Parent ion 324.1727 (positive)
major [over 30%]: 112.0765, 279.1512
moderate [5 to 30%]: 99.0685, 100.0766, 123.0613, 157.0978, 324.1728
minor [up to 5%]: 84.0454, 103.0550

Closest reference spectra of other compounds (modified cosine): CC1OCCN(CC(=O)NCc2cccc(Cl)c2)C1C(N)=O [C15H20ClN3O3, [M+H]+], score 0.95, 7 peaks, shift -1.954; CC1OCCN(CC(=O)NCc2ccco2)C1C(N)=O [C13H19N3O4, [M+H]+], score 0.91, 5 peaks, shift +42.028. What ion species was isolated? [M+H]+. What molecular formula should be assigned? C16H22FN3O3. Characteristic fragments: 100.0766 = methylene-morpholinium. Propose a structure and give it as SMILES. Cc1ccc(CNC(=O)CN2CCOC(C)C2C(N)=O)cc1F. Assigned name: (2R,3S)-4-({[(3-fluoro-4-methylphenyl)methyl]carbamoyl}methyl)-2-methylmorpholine-3-carboxamide. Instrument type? Bruker timsTOF Pro 2. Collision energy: stepped 20/40/60 eV. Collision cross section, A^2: 180.5.
